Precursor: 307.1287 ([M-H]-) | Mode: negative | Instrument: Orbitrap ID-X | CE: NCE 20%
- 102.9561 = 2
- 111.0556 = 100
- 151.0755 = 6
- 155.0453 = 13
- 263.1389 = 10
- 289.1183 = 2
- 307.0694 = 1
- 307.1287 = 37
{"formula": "C15H20N2O5", "neutral_losses": "CO2 (carbon dioxide) to 263.1389", "smiles": "c1(CN2CCNC(=O)C2CC(=O)O)cc(OC)cc(OC)c1"}
